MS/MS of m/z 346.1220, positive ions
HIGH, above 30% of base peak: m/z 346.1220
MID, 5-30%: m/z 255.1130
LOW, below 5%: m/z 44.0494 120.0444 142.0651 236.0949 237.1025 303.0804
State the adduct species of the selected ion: [M+H]+
Chemical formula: C17H19N3O3S
Functional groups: amide, sulfonamide, benzene ring, pyridine
Q: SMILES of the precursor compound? Cc1ccc(C(=O)N2CCc3ccc(S(=O)(=O)N(C)C)cc32)cn1
Identity: N,N-dimethyl-1-(6-methylpyridine-3-carbonyl)-2,3-dihydro-1H-indole-6-sulfonamide
Instrument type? Orbitrap ID-X
Which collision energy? NCE 20%
